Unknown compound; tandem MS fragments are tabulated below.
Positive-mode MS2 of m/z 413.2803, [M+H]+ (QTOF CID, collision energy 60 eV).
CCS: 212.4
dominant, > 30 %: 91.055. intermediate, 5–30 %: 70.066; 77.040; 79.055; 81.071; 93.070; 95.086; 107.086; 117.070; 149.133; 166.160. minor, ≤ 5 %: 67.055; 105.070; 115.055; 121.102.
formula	C25H36N2O3
smiles	CC1CCC(O)C(C2CCCN2C(=O)C(=O)NC2CCCC(c3ccccc3)C2)C1
